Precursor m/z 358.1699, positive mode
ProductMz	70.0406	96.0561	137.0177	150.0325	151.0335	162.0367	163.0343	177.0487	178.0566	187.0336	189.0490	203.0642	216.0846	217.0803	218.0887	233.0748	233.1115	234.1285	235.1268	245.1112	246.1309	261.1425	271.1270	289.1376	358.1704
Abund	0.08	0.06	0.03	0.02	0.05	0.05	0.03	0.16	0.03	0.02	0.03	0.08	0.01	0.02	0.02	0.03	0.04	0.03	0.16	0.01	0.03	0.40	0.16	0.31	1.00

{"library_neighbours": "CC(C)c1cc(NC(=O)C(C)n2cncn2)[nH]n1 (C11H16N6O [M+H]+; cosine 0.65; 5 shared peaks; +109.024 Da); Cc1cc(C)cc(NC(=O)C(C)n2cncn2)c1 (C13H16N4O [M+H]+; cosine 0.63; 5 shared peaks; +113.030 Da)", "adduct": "[M+H]+", "formula": "C18H23N5OS", "rdbe": "10", "smiles": "N(C(=O)C(C)n1cncn1)c1sc2c(c1C#N)CCC(C(C)(C)C)C2", "instrument": "Bruker timsTOF Pro 2", "collision_energy": "stepped 20/40/60 eV", "ccs": "194.6"}
